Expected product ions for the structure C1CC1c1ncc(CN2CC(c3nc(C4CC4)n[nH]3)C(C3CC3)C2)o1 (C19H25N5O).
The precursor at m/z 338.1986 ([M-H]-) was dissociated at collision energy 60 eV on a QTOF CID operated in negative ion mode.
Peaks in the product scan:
over 30%: 174.1046; 172.0880
5 to 30%: 134.0726; 158.0728; 185.0833; 188.1193; 186.0910; 121.0644; 147.0812; 215.1300; 217.1462; 122.0722
